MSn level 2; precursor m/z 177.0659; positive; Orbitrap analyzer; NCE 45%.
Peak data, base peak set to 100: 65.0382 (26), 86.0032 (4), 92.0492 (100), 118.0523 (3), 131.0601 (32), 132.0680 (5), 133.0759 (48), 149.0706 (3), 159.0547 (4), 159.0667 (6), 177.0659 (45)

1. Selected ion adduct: [M+H]+
2. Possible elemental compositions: C9H8N2O2 (+0.3 ppm)
3. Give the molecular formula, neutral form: C9H8N2O2
4. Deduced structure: Cn1cnc2cc(C(=O)O)ccc21
